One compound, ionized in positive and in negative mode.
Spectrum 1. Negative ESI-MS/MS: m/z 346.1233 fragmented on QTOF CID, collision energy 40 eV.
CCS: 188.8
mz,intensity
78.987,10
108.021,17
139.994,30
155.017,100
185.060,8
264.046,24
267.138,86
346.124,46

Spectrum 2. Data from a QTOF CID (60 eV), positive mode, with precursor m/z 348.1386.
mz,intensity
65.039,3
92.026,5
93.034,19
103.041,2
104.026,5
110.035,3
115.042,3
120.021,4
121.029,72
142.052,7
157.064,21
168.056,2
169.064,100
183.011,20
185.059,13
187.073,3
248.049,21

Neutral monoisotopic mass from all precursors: 347.1306 from 346.1233 as [M-H]-; 347.1313 from 348.1386 as [M+H]+.
formula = C17H21N3O3S
fragments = from the [M-H]- precursor, 267.138 C16H17N3O-, 264.046 C11H10N3O3S-, 155.017 C7H7O2S-, 108.021 C4H2N3O-, 78.987 CH3O2S-
smiles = CS(=O)(=O)c1ccc(C(=O)Nc2ccnn2C2CCCCC2)cc1
